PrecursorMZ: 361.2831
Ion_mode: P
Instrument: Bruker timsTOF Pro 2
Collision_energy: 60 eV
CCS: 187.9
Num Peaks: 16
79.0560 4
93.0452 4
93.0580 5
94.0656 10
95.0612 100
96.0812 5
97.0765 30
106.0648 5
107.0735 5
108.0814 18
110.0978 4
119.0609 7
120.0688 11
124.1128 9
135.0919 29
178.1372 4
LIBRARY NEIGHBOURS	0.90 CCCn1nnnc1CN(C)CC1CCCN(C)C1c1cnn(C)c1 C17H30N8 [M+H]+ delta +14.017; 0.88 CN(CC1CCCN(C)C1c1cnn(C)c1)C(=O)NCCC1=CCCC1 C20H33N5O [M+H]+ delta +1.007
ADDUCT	[M+H]+
FORMULA	C18H32N8
FRAGMENTS	135.0919 C8H11N2+; 97.0765 C5H9N2+; 95.0612 C5H7N2+
SMILES	CCCn1nnnc1CN(C)CC1CCCN(CC)C1c1cnn(C)c1
